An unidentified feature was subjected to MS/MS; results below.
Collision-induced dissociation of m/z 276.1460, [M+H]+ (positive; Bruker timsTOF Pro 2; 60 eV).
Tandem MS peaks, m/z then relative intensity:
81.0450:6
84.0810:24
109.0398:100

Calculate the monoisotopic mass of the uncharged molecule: 275.1382
What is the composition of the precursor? C13H18N5O2+
Fragment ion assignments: 109.0398 C5H5N2O+, 84.0810 C5H10N+, 81.0450 C4H5N2+
The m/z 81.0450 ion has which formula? C4H5N2+
Fragment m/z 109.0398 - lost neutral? C8H13N3O
Candidate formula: C13H17N5O2
How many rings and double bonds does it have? 8
Please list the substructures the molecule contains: amide, pyrazole
Inferred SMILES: Cc1c[nH]nc1C(=O)NC1CCCC1Oc1cn[nH]c1
